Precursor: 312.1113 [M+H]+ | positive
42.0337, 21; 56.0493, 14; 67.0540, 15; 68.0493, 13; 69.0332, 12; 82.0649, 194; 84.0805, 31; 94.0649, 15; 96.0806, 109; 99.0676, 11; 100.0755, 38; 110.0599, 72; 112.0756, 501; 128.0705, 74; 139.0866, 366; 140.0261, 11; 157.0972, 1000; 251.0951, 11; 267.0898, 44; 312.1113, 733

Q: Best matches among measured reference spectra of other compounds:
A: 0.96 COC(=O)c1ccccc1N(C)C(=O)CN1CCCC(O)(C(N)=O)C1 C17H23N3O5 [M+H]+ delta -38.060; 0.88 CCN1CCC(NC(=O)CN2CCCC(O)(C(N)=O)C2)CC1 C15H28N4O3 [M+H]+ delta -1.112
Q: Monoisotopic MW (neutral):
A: 311.1037
Q: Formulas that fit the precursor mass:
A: C13H10FN9 (-1.0 ppm), C14H18ClN3O3 (+1.1 ppm), C10H16F3N5OS (+4.0 ppm), C8H19ClN7O2P (+4.5 ppm); 20 CHNOPSFCl formulas within 5 ppm
Q: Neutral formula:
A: C14H18ClN3O3
Q: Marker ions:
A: 84.0805 = tetrahydropyridinium (piperidine type)
Q: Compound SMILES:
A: NC(=O)C1(O)CCCN(CC(=O)Nc2ccccc2Cl)C1
Q: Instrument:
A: Orbitrap ID-X
Q: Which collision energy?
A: merged NCE 15/20/30/60
